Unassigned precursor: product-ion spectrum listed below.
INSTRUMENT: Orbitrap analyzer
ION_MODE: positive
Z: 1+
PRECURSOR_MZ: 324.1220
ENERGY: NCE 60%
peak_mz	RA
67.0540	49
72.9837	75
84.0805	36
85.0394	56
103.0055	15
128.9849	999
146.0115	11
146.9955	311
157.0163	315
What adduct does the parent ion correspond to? [M+H]+. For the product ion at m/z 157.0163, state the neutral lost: C8H13N3O. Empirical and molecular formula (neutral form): C14H18ClN5O2. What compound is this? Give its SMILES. CCn1ncc(Cl)c1C(=O)NC1CCCC1Oc1cn[nH]c1.
